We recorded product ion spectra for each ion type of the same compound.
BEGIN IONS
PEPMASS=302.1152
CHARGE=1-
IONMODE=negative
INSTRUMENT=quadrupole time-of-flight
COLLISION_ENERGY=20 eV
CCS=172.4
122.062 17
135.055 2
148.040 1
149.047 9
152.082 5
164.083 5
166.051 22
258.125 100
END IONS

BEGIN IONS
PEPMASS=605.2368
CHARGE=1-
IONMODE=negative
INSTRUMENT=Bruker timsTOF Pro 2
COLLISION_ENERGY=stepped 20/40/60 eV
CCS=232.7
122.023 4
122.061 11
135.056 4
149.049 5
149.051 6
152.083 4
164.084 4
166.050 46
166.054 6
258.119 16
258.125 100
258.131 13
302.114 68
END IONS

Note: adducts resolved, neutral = 303.1225 from 302.1152 as [M-H]-, 303.1220 from 605.2368 as [2M-H]-.
Formula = C15H17N3O4
Fragments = from the [2M-H]- precursor, 302.114 C15H16N3O4-, 258.125 C14H16N3O2-, 166.050 C8H8NO3-, 164.084 C8H10N3O-, 122.061 C7H8NO-
Smiles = Cc1nn(C)cc1CC(=O)N1CCc2occc2C1C(=O)O
